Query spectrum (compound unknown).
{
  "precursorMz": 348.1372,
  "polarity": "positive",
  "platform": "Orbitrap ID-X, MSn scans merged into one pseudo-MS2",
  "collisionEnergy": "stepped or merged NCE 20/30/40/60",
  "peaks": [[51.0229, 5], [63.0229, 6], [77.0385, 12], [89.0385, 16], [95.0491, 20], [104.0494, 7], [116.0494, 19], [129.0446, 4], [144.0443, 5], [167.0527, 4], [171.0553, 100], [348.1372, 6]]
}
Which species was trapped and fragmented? [M+H]+. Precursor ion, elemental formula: C17H22N3O3S+. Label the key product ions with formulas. 171.0553 C10H7N2O+, 104.0494 C7H6N+, 95.0491 C6H7O+, 77.0385 C6H5+, 51.0229 C4H3+. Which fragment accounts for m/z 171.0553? C10H7N2O+. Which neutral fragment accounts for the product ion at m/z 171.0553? C7H15NO2S. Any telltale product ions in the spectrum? 77.0385 = phenyl. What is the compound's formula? C17H21N3O3S. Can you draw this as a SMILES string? c1ccccc1-n1cc(C(=O)N2CCCC(S(C)(=O)=O)CC2)cn1.
